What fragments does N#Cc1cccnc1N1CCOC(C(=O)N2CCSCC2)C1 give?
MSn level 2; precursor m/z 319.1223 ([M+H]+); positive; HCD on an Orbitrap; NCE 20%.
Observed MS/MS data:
1) 104.0526, 3 (C4H10NS+)
2) 146.0710, 2 (C8H8N3+)
3) 180.9841, 4
4) 188.0817, 72 (C10H10N3O+)
5) 216.0767, 12 (C11H10N3O2+)
6) 319.1219, 100 (C15H19N4O2S+)
